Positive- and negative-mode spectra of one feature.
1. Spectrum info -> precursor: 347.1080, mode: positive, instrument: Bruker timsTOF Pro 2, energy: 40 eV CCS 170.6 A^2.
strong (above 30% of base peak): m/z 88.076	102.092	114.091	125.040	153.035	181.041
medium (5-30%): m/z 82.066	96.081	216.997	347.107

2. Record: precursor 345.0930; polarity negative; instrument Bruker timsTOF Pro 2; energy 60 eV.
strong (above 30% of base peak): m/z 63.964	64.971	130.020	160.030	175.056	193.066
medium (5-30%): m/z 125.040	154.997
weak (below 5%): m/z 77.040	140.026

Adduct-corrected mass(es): 346.1007 from 347.1080 as [M+H]+, 346.1003 from 345.0930 as [M-H]-.
Question: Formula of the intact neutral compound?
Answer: C14H19FN2O5S
Question: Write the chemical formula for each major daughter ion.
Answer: from the [M+H]+ precursor, 153.035 C8H6FO2+, 125.040 C7H6FO+, 114.091 C6H12NO+, 102.092 C5H12NO+, 88.076 C4H10NO+
Question: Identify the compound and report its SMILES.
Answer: c1c(C(=O)O)cc(S(=O)(=O)NCC2CN(C)CCO2)c(C)c1F
